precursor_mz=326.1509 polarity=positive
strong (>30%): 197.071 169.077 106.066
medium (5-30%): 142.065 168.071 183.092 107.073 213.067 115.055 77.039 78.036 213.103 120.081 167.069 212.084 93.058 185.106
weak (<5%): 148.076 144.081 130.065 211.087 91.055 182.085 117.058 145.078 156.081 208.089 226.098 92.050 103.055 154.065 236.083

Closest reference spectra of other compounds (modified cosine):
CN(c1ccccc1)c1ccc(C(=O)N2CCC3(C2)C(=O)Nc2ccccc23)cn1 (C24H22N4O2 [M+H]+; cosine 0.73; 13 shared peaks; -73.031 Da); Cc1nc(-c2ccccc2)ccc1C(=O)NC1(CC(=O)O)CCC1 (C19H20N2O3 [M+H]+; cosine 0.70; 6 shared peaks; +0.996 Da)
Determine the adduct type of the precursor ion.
[M+H]+
Neutral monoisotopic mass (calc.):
325.1426
What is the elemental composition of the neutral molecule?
C18H19N3O3
State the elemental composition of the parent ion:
C18H20N3O3+
Inferred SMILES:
CN(c1ccccc1)c1ccc(C(=O)N2CCCC2C(=O)O)cn1
Which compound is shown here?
1-{6-[methyl(phenyl)amino]pyridine-3-carbonyl}pyrrolidine-2-carboxylic acid
Instrument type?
Bruker timsTOF Pro 2
CE:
60 eV
Collision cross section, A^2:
182.3
